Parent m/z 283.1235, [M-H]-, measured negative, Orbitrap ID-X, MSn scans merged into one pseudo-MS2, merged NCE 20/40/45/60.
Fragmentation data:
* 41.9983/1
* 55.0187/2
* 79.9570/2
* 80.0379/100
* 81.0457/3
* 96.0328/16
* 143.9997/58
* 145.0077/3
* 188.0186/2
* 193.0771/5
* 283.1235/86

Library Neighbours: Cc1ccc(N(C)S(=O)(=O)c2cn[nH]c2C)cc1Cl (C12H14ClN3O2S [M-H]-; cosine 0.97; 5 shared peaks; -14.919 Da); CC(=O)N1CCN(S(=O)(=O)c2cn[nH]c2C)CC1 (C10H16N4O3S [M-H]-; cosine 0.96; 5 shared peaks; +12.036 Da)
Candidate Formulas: C12H20N4O2S (+0.3 ppm), C10H14F2N8 (-0.6 ppm), C11H22ClFN2O3 (+1.7 ppm), C11H24O6S (+5.0 ppm); 13 CHNOPSFCl formulas within 5 ppm
Formula: C12H20N4O2S
Fragments: 145.0077 C4H5N2O2S-; 143.9997 C4H4N2O2S-; 80.0379 C4H4N2-
Smiles: O=S(=O)(c1cn[nH]c1C)N1CC2CCCC(N)C2C1
